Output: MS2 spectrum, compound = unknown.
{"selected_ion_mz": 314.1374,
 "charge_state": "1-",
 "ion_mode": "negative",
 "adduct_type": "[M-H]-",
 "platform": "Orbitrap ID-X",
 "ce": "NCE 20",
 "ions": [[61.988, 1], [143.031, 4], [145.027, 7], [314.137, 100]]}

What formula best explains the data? C16H20F3NO2. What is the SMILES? CC(C)(NC(=O)c1ccc(C(F)F)c(F)c1)C1CCOCC1.
